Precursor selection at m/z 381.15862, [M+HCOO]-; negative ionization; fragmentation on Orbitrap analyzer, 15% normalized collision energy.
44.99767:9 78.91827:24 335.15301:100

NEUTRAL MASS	336.1605
CANDIDATE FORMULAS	C18H25ClN2O2 (-0.1 ppm), C15H28O6S (-0.7 ppm), C16H29FO2S2 (+3.3 ppm), C10H22FN8O2P (+5.0 ppm); 21 CHNOPSFCl formulas within 5 ppm
FORMULA	C18H25ClN2O2
RDBE	7
